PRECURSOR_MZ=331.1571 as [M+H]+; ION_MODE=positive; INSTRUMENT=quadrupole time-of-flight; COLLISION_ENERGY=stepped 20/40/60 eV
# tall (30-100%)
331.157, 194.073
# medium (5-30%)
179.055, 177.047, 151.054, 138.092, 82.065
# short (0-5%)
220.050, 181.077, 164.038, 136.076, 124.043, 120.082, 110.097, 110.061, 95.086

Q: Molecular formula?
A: C17H19FN4O2
Q: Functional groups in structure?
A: lactam; methoxy; benzene ring; piperidine; pyrimidine; aryl fluoride
Q: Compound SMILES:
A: COc1ccc2c(NC3CC(=O)N4CCCCC34)ncnc2c1F
